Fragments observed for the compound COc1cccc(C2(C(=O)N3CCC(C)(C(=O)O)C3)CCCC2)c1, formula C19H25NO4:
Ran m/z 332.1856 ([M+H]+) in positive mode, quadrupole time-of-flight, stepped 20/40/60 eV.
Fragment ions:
- abundant [over 30%]: 121.066, 175.112
- less abundant [5 to 30%]: 91.055, 130.087, 332.186
